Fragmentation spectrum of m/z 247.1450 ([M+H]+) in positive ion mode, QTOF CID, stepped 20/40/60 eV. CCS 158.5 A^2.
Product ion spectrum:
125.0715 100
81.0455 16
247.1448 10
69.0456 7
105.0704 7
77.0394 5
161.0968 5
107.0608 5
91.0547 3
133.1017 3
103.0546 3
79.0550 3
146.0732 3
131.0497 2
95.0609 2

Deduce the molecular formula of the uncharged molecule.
C14H18N2O2
Structure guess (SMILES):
Cc1ccc(C)c(OCC(O)Cn2cccn2)c1
